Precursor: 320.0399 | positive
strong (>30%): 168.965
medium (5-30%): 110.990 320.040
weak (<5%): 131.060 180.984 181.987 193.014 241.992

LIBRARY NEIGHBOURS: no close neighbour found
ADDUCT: [M+H]+
FORMULA: C14H14BrN3O
GROUPS: amide, benzene ring, pyrimidine, aryl bromide
SMILES: Cc1ncnc(C(=O)NCc2ccc(Br)cc2)c1C
INSTRUMENT: Orbitrap ID-X
COLLISION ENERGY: NCE 20
